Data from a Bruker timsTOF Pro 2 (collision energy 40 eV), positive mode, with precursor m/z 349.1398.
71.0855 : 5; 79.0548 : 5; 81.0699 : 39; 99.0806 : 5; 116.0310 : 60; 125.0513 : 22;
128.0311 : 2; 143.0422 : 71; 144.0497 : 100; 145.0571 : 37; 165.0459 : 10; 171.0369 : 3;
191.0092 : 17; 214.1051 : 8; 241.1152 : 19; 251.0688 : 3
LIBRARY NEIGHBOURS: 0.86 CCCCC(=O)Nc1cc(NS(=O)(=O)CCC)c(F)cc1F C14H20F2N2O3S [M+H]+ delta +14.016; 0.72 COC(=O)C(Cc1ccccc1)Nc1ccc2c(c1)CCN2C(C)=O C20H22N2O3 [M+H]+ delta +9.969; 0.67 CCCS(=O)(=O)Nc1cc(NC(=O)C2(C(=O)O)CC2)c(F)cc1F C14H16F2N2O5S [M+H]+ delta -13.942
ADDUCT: [M+H]+
CANDIDATE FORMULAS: C13H16F4N6O (+1.0 ppm), C15H22F2N2O3S (+1.7 ppm), C13H27F2O4PS (-3.0 ppm), C14H25Cl2F3N2 (-6.2 ppm), C11H25ClN2O8 (+7.4 ppm); 86 CHNOPSFCl formulas within 10 ppm
FORMULA: C15H22F2N2O3S
FRAGMENTS: 241.1152 C12H15F2N2O+; 191.0092 C6H5F2N2OS+; 165.0459 C8H6FN2O+; 145.0571 C6H7F2N2+; 143.0422 C6H5F2N2+; 125.0513 C6H6FN2+; 99.0806 C6H11O+; 81.0699 C6H9+
SMILES: CCCS(=O)(=O)Nc1cc(NC(=O)CCC(C)C)c(F)cc1F
